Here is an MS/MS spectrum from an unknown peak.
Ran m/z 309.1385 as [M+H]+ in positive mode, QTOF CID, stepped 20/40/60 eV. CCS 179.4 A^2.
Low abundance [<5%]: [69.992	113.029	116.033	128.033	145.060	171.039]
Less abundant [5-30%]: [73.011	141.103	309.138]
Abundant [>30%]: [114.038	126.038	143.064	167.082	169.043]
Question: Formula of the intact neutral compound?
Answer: C14H20N4O2S
Question: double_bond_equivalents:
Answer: 7
Question: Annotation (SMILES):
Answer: Cc1cnc(CCNC(=O)Nc2cc(C(C)(C)C)on2)s1
